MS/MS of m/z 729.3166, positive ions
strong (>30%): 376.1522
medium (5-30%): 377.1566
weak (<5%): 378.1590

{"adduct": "[2M+Na]+", "formula": "C21H23NO4", "fragments": "376.1522 C21H23NNaO4+", "instrument": "Bruker timsTOF Pro 2", "collision_energy": "20/40/60 eV combined", "ccs": "271.1"}
